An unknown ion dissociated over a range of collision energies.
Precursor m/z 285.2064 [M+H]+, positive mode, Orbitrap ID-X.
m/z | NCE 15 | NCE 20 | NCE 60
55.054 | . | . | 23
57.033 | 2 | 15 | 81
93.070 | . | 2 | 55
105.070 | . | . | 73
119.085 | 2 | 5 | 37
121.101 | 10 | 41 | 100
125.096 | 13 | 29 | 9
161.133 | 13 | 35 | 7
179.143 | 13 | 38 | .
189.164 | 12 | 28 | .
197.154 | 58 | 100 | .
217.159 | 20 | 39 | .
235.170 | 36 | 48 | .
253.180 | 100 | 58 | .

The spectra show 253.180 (C15H25O3+) as the strongest signal at low energy, with 121.101 (C9H13+) taking its place at high energy.
{"fragments": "253.180 C15H25O3+, 235.170 C15H23O2+, 217.159 C15H21O+, 197.154 C12H21O2+, 189.164 C14H21+, 179.143 C12H19O+, 161.133 C12H17+, 125.096 C8H13O+", "formula": "C16H28O4", "smiles": "CCCCCCC1OC23OC1CCC2CCC(O)C3O"}
